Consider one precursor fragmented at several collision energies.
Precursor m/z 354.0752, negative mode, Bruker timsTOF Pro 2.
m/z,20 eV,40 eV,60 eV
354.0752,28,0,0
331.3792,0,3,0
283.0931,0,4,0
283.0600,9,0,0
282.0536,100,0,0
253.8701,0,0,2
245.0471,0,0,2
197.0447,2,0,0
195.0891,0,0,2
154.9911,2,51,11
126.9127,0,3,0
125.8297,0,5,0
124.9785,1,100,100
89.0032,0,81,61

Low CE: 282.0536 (C13H13ClNO4-) most intense. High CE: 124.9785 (C6H2ClO-) most intense.
Which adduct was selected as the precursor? [M-H]-
Which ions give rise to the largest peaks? 282.0536 C13H13ClNO4-, 124.9785 C6H2ClO-, 89.0032 C6HO-
What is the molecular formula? C16H18ClNO6
Identify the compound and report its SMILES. O=C(O)CCN(CC1CCCO1)C(=O)c1cc(Cl)c2c(c1)OCO2
